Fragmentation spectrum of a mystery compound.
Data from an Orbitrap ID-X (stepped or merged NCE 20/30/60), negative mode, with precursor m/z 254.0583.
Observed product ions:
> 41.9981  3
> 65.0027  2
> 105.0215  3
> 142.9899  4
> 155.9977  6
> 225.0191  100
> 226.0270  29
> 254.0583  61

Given [M-H]-, one obtains M = 254.0583 + 1.0073 = 255.0656 Da.
Elemental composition C12H14ClNO3 (-2.5 ppm, RDBE 6), picked from 9 formulas within 5 ppm.
Fragment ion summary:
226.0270 C10H9ClNO3-, loss of ethylene (C2H4)
225.0191 C10H8ClNO3-, loss of C2H5
155.9977 C7H5ClO2-, loss of C5H8NO
142.9899 C6H4ClO2-, loss of C6H9NO
Verdict: CCOc1cc(C(=O)NC2CC2)cc(Cl)c1O (formula C12H14ClNO3).
